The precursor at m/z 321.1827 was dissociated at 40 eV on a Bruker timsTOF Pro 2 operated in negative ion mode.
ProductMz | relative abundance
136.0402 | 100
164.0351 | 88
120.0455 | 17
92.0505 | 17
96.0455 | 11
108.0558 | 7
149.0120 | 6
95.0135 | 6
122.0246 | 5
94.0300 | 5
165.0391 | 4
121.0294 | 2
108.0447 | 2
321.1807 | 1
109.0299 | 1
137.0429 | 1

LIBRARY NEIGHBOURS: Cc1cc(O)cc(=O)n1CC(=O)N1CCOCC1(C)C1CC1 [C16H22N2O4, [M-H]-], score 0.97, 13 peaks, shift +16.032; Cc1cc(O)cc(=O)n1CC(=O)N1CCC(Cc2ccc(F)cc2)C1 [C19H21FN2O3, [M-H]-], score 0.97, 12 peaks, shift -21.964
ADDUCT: [M-H]-
NEUTRAL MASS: 322.1893
FORMULA: C17H26N2O4
SMILES: COCCC1CCCCN(C(=O)Cn2c(C)cc(O)cc2=O)C1
